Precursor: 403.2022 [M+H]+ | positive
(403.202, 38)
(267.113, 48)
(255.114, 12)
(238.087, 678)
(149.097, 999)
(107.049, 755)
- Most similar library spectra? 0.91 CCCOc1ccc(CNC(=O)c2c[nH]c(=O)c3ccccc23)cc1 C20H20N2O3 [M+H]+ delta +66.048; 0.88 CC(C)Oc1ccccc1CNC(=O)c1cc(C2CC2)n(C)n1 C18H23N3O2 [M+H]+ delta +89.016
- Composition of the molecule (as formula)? C25H26N2O3
- Seeing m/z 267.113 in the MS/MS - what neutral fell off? C9H12O
- Informative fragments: 107.049 = hydroxybenzyl
- Tentative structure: Cc1ccc(C(=O)NCc2ccc(OC(C)C)cc2)cc1NC(=O)c1ccccc1
- Instrument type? Bruker timsTOF Pro 2
- CE: 20 eV
- CCS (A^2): 215.6
